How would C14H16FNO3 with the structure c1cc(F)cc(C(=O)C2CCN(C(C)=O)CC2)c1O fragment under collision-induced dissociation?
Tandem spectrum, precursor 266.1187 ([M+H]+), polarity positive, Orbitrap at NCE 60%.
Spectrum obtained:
<mz_values>43.0178 56.0494 80.0494 82.0650 94.0650 95.0728 125.0397 135.0605 139.0191 149.0398 149.0762 162.0476 163.0555 177.0714 206.0980 224.1086</mz_values>
<intensity_values>54 46 100 34 19 22 49 20 66 40 35 21 42 86 70 40</intensity_values>
